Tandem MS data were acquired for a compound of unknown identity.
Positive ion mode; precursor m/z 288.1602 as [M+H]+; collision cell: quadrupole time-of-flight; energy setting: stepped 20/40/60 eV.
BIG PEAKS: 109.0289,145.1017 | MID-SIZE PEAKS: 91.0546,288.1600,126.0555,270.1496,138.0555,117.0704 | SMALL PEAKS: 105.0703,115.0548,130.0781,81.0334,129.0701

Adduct [M+H]+ -> M = 288.1602 - 1.0073 = 287.1529 Da
Got 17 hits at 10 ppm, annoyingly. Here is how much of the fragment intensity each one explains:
C14H22FNO4 -1.3 ppm, 68%
C17H21NO3 +2.7 ppm, 100%
C11H22N5O2P +6.3 ppm, 97%
C10H18FN7O2 +8.1 ppm, 91%
Equal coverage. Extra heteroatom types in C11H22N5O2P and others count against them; C17H21NO3 stands (+2.7 ppm, RDBE 8).
Product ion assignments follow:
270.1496 C17H20NO2+, loss of water (H2O)
145.1017 C11H13+, loss of C6H9NO3
126.0555 C6H8NO2+, loss of C11H14O
109.0289 C6H5O2+, loss of C11H17NO
91.0546 C7H7+, loss of C10H15NO3; benzyl/tropylium
Interpreted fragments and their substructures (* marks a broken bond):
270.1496 *CC(C)(CNC(=O)c1occc1C)Cc1ccccc1
145.1017 *CC(C)(C*)Cc1ccccc1
126.0555 *NC(=O)c1occc1C
109.0289 *C(=O)c1occc1C
Identified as N-(2-benzyl-3-hydroxy-2-methylpropyl)-3-methylfuran-2-carboxamide (C17H21NO3); SMILES: Cc1ccoc1C(=O)NCC(C)(CO)Cc1ccccc1
